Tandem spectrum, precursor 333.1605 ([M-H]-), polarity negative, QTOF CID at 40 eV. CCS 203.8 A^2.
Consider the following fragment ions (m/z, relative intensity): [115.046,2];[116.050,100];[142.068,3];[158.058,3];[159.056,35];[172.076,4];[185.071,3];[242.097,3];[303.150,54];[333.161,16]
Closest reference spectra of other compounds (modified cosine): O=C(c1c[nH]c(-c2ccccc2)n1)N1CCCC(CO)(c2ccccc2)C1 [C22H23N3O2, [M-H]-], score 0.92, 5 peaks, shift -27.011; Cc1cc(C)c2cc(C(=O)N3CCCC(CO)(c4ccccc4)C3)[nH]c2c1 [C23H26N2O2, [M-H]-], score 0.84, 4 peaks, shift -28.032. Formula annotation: C21H22N2O2. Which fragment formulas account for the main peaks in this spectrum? 303.150 C20H19N2O-, 159.056 C9H7N2O-, 116.050 C8H6N-. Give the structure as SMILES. O=C(c1cc2ccccc2[nH]1)N1CCC(c2ccccc2CO)CC1.
